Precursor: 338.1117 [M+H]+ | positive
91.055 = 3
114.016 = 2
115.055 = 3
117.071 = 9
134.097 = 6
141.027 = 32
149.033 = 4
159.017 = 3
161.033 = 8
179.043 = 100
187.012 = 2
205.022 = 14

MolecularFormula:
C16H14F3N3O2
Elucidated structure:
O=C(Nc1cc(C(F)(F)F)c[nH]c1=O)NC1CC1c1ccccc1
Instrument:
Bruker timsTOF Pro 2
Which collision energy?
stepped 20/40/60 eV
Collision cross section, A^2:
168.7
